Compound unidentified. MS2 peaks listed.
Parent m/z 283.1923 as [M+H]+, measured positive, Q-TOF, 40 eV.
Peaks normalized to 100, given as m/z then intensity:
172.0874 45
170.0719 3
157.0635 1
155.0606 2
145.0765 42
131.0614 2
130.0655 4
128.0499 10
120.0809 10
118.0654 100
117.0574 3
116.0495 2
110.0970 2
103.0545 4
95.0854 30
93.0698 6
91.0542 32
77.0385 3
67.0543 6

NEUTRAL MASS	282.1844
PRECURSOR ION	C17H23N4+
FRAGMENTS	172.0874 C10H10N3+; 120.0809 C8H10N+; 118.0654 C8H8N+; 103.0545 C8H7+; 95.0854 C7H11+; 93.0698 C7H9+; 91.0542 C7H7+; 67.0543 C5H7+
DIAGNOSTIC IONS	91.0542 = benzyl/tropylium; 77.0385 = phenyl
FORMULA	C17H22N4
RDBE	9
GROUPS	secondary amine, benzene ring
SMILES	c1ncn(Cc2ccc(CNC3CC4CCC3C4)cc2)n1
NAME	N-({4-[(1H-1,2,4-triazol-1-yl)methyl]phenyl}methyl)bicyclo[2.2.1]heptan-2-amine
